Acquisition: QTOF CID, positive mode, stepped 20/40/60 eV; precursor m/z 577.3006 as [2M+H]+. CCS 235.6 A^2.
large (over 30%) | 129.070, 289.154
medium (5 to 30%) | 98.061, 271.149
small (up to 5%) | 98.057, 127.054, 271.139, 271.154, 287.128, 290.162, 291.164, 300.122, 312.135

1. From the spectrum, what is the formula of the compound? C16H20N2O3
2. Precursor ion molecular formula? C32H41N4O6+
3. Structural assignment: CN1C(=O)CCC1C(=O)NCC1(O)Cc2ccccc2C1
